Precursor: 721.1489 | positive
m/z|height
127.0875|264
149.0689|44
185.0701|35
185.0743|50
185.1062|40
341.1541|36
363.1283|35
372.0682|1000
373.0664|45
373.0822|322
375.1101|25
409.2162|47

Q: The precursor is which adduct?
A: [2M+Na]+
Q: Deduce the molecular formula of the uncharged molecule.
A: C14H17F2NO5S
Q: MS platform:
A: Bruker timsTOF Pro 2
Q: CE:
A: 60 eV
Q: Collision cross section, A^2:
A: 256.3
